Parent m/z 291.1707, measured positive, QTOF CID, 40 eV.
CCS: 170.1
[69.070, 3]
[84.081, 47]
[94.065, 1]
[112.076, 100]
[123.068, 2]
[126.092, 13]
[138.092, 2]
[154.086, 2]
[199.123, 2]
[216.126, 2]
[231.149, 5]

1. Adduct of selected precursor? [M+H]+
2. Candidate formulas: C16H22N2O3 (+1.3 ppm), C15H27ClO3 (-5.0 ppm), C9H19FN8O2 (+6.6 ppm), C14H21F3N2O (+9.7 ppm); 14 CHNOPSFCl formulas within 10 ppm
3. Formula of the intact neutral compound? C16H22N2O3
4. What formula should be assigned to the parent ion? C16H23N2O3+
5. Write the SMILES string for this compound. COc1ccc(C)cc1NC(=O)C1CCCN(C(C)=O)C1
6. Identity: 1-acetyl-N-(2-methoxy-5-methylphenyl)piperidine-3-carboxamide
